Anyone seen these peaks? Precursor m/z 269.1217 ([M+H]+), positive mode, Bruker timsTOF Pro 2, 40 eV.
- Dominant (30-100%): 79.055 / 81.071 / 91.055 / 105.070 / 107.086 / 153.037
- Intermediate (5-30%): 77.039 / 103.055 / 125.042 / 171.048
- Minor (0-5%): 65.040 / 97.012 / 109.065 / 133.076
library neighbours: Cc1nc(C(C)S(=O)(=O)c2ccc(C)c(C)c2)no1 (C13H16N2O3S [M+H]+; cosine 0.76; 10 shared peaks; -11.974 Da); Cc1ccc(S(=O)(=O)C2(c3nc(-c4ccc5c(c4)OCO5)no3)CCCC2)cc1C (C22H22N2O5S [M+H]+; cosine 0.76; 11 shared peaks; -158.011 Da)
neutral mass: 268.1133
candidate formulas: C12H14F2N4O (+3.2 ppm), C14H20O3S (+4.1 ppm), C11H18F2O5 (+8.2 ppm), C7H17FN6O2S (+9.9 ppm); 19 CHNOPSFCl formulas within 10 ppm
formula: C14H20O3S
diagnostic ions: 77.039 = phenyl
smiles: Cc1ccc(S(=O)(=O)CC2CCCCO2)cc1C
